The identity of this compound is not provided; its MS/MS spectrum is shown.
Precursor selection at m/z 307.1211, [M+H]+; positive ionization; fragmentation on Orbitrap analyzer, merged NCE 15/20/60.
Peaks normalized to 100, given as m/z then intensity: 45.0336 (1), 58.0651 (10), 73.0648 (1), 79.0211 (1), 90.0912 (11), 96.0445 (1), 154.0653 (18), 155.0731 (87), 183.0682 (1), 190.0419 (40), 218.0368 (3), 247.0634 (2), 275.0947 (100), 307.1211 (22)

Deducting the [M+H]+ adduct from the precursor gives 307.1211 - 1.0073 = 306.1138 Da.
formula_candidates=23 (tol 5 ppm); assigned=C16H19ClN2O2; error=+1.0 ppm; rdbe=8
Peak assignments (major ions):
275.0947 C15H16ClN2O+, loss of methanol (CH4O)
190.0419 C11H9ClN+, loss of C5H11NO2
155.0731 C11H9N+, loss of C5H11ClNO2
154.0653 C11H8N+, loss of C5H12ClNO2
90.0912 C4H12NO+, loss of C12H8ClNO
58.0651 C3H8N+, loss of C13H12ClNO2
Here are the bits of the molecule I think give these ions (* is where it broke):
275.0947 *CCCNC(=O)Cc1cccn1-c1cccc(Cl)c1
190.0419 *Cc1cccn1-c1cccc(Cl)c1
155.0731 *Cc1cccn1-c1cccc(*)c1
154.0653 *Cc1cccn1-c1cccc(*)c1
Hence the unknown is COCCCNC(=O)Cc1cccn1-c1cccc(Cl)c1, corresponding to C16H19ClN2O2.
